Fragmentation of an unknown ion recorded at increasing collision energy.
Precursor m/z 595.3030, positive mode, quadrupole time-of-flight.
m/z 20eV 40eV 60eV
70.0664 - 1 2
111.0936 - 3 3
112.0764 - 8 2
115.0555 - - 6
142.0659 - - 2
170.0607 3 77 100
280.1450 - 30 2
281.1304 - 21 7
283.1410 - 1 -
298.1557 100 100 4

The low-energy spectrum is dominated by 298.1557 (C17H20N3O2+), the high-energy spectrum by 170.0607 (C11H8NO+).
Adduct: [2M+H]+
Fragments: 298.1557 C17H20N3O2+; 281.1304 C17H17N2O2+; 280.1450 C17H18N3O+; 170.0607 C11H8NO+
Formula: C17H19N3O2
Smiles: CC1NC(=O)CCC1NC(=O)c1ccc(C2(C#N)CC2)cc1
